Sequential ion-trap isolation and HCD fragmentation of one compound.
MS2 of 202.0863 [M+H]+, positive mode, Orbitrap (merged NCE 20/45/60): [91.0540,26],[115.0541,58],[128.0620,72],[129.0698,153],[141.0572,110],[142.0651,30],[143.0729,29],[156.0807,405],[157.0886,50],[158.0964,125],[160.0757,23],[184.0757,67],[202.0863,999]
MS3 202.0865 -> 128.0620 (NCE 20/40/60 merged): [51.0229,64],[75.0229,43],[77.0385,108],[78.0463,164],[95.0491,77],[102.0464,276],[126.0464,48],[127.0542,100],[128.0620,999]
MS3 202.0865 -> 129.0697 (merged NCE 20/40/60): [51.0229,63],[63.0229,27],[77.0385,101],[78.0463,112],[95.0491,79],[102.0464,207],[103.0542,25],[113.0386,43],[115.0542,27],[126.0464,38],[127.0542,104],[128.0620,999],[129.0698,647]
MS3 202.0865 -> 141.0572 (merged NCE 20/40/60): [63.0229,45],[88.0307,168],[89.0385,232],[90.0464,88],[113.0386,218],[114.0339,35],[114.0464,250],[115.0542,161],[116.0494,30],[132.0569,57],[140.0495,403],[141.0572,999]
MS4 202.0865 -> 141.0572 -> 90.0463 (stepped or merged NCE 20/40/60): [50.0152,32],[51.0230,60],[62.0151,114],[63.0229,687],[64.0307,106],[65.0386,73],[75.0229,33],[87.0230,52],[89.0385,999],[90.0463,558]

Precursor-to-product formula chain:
C12H12NO2+ -(C2H5O2)-> C10H7N+ -(C3HN)-> C7H6+
Q: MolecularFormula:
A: C12H11NO2
Q: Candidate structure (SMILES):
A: Cc1ccc2cc(C(=O)O)c(C)nc2c1
Q: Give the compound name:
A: 2,7-Dimethylquinoline-3-carboxylic acid
